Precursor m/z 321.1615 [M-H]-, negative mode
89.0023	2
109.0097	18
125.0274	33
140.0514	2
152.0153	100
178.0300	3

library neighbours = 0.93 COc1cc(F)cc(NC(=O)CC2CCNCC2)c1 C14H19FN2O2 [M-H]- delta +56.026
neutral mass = 322.1693
candidate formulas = C13H22N8S (-0.1 ppm), C15H25F3N2S (-0.9 ppm), C14H28Cl2N4 (-1.0 ppm), C17H23FN2O3 (-1.5 ppm), C20H22N2O2 (+2.0 ppm); 28 CHNOPSFCl formulas within 10 ppm
formula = C17H23FN2O3
smiles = COc1cc(NC(=O)C2COCCN2CC2CCC2)ccc1F
instrument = Bruker timsTOF Pro 2
collision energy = 60 eV
ccs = 179.6
